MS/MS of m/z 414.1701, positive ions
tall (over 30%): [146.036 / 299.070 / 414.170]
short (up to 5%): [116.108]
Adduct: [M+H]+
Formula: C21H24ClN5O2
Fragments: 299.070 C15H12ClN4O+, 146.036 C7H4N3O+, 116.108 C6H14NO+
Rdbe: 12
Smiles: CC1(C)CN(C(CNC(=O)c2cnn3ccncc23)c2ccc(Cl)cc2)CCO1
Instrument: Bruker timsTOF Pro 2
Collision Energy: 20 eV
Ccs: 201.1
